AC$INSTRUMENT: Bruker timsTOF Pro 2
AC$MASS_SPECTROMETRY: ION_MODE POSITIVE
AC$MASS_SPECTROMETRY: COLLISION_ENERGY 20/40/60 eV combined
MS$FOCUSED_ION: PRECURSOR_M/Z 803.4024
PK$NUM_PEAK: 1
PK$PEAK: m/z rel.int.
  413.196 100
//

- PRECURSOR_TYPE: [2M+Na]+
- Enter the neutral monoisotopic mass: 390.2056
- Neutral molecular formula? C23H26N4O2
- Fragment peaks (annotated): 413.196 C23H26N4NaO2+
- Sum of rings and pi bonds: 13
